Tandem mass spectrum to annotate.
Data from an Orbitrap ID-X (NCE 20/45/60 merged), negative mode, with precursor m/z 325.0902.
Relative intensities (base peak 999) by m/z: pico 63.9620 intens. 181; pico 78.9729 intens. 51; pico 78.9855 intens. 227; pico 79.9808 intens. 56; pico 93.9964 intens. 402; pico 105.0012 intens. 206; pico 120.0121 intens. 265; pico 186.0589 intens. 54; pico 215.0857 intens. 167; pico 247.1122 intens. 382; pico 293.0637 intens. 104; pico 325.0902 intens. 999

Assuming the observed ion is [M-H]-, M is 325.0902 + 1.0073 = 326.0975 Da.
Formula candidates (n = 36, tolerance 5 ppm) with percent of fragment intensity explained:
C9H16F2N6O3S +0.6 ppm, 100%
C11H22N2O5S2 +1.4 ppm, 100%
C13H19N4O2PS +2.6 ppm, 100%
C12H15FN6O2S +4.2 ppm, 100%
Tied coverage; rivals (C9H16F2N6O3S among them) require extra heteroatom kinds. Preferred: C11H22N2O5S2, +1.4 ppm, RDBE 2.
Working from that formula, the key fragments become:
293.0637 C10H17N2O4S2-, loss of methanol (CH4O)
247.1122 C10H19N2O3S-, loss of CH2O2S
215.0857 C9H15N2O2S-, loss of C2H6O3S
120.0121 C3H6NO2S-, loss of C8H15NO3S
105.0012 C3H5O2S-, loss of C8H16N2O3S
93.9964 CH4NO2S-, loss of C10H17NO3S
79.9808 H2NO2S-, loss of C11H19NO3S
78.9855 CH3O2S-, loss of C10H18N2O3S
63.9620 O2S-, loss of C11H21N2O3S
Formula C11H22N2O5S2 - structure COC1(CNS(=O)(=O)C2CC2)CCN(S(C)(=O)=O)CC1.
